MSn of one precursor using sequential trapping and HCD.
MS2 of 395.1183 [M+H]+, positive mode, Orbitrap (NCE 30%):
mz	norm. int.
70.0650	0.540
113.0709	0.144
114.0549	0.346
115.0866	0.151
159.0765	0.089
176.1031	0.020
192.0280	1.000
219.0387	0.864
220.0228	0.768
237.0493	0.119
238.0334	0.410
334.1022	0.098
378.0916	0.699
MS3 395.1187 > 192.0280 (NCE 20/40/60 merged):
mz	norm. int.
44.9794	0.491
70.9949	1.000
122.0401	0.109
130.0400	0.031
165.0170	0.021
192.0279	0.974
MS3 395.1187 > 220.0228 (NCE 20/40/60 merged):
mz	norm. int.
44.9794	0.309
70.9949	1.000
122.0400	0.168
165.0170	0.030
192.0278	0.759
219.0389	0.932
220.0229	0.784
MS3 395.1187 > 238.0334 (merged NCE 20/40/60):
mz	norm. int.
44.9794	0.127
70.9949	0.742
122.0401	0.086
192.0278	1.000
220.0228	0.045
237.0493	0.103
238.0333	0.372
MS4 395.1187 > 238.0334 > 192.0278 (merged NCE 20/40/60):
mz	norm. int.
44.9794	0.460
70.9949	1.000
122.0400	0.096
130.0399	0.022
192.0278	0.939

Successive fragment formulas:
C17H20FN4O4S+ -(C7H13N3O4)-> C10H7FNS+
C17H20FN4O4S+ -(C6H13N3O3)-> C11H7FNOS+
- Anyone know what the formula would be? C17H19FN4O4S
- Proposed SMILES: NC(=O)NCCCC(NC(=O)Cc1csc(-c2ccccc2F)n1)C(=O)O
